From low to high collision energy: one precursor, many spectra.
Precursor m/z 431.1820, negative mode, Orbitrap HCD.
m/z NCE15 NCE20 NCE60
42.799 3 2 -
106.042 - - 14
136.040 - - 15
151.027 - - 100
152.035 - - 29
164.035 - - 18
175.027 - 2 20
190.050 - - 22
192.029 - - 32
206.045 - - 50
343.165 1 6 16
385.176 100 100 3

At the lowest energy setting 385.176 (C21H25N2O5-) is the base peak; at the highest, 151.027 (C7H5NO3-) is.
- Adduct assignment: [M+HCOO]-
- Proposed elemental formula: C21H26N2O5
- Propose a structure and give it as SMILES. COc1ccc(CC(C)(C)NCC(O)c2cc(O)cc3c2OCC(=O)N3)cc1
- What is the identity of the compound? Olodaterol
